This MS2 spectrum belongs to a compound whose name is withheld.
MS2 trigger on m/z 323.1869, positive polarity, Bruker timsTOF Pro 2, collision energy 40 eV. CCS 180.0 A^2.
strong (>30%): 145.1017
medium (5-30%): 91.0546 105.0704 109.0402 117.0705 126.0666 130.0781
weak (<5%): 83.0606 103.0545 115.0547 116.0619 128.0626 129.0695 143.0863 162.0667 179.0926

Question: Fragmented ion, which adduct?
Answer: [M+H]+
Question: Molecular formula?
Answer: C19H22N4O
Question: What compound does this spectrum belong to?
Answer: 1-(2-cyanoethyl)-5-methyl-N-(2-methyl-1,2,3,4-tetrahydronaphthalen-1-yl)-1H-pyrazole-4-carboxamide
Question: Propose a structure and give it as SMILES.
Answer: Cc1c(C(=O)NC2c3ccccc3CCC2C)cnn1CCC#N
